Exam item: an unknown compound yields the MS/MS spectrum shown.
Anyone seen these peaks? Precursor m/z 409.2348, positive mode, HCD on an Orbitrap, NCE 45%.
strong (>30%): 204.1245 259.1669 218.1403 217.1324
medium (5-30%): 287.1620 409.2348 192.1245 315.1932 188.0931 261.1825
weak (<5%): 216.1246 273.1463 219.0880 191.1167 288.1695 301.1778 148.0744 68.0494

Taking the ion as [M+H]+, the neutral mass is 409.2348 - 1.0073 = 408.2275 Da.
Taking C22H28N6O2 from the 36 candidates at 5 ppm (+0.4 ppm error, RDBE 12).
Main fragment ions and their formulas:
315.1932 C16H23N6O+, loss of C6H6O
287.1620 C14H19N6O+, loss of C8H10O
261.1825 C13H21N6+, loss of C9H8O2
259.1669 C13H19N6+, loss of C9H10O2
218.1403 C11H16N5+, loss of C11H13NO2
216.1246 C11H14N5+, loss of C11H15NO2
204.1245 C10H14N5+, loss of C12H15NO2
192.1245 C9H14N5+, loss of C13H15NO2
188.0931 C9H10N5+, loss of C13H19NO2
Cleavage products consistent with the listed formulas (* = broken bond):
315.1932 *C(C)C(=O)N1CCN(c2cc(CCC)n3c(C)nnc3n2)CC1
287.1620 *C(=O)N1CCN(c2cc(CCC)n3c(C)nnc3n2)CC1
261.1825 *N1CCN(c2cc(CCC)n3c(C)nnc3n2)CC1
259.1669 *N1CCN(c2cc(CCC)n3c(C)nnc3n2)CC1
The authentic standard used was 1-(4-{3-METHYL-5-PROPYL-[1,2,4]TRIAZOLO[4,3-A]PYRIMIDIN-7-YL}PIPERAZIN-1-YL)-2-PHENOXYPROPAN-1-ONE, C22H28N6O2, SMILES n1nc(C)n2c(CCC)cc(N3CCN(C(=O)C(C)Oc4ccccc4)CC3)nc12.
Isomers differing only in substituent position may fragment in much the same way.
